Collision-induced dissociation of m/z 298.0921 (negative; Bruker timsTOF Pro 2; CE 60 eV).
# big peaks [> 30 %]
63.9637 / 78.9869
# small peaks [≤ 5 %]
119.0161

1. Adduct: [M-H]-
2. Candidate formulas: C14H18FNO3S (+0.8 ppm), C10H17N7S2 (+2.3 ppm), C15H11F2N5 (+3.8 ppm), C10H17F3N3O2P (-5.6 ppm), C10H20ClFN3O2P (+9.4 ppm); 34 CHNOPSFCl formulas within 10 ppm
3. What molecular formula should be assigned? C14H18FNO3S
4. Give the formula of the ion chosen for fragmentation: C14H17FNO3S-
5. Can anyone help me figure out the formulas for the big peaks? 78.9869 CH3O2S-, 63.9637 O2S-
6. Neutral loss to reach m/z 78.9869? C13H14FNO
7. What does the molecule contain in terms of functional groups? amide; sulfone; benzene ring; aryl fluoride
8. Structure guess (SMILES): Cc1cc(C(=O)NCC2(S(C)(=O)=O)CC2)cc(C)c1F
